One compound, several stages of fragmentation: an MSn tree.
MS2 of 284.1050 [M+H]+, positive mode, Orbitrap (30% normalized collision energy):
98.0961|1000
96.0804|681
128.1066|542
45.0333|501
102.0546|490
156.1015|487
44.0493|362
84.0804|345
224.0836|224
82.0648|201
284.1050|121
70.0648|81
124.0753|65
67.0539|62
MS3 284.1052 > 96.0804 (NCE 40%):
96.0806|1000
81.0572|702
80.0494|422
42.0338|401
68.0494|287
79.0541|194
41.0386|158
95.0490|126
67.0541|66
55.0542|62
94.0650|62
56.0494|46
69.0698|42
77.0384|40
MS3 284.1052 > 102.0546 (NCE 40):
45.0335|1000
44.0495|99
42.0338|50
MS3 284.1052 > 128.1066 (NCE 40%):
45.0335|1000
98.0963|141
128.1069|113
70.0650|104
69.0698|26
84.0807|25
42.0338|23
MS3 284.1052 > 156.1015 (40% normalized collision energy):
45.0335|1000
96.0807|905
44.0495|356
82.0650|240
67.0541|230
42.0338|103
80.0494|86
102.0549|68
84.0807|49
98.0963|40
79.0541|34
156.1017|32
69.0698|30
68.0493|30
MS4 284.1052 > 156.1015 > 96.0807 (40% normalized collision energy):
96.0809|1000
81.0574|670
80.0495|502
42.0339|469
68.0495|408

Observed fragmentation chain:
C14H19ClNO3+ -(C8H9ClO3)-> C6H10N+
C14H19ClNO3+ -(C10H11ClO)-> C4H8NO2+
C14H19ClNO3+ -(C7H5ClO2)-> C7H14NO+
C14H19ClNO3+ -(C6H5ClO)-> C8H14NO2+ -(C2H4O2)-> C6H10N+
Deduce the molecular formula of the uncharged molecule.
C14H18ClNO3
Putative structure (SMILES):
COCC(=O)N1CCC(Oc2ccccc2Cl)CC1
Name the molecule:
1-[4-(2-chlorophenoxy)piperidin-1-yl]-2-methoxyethan-1-one
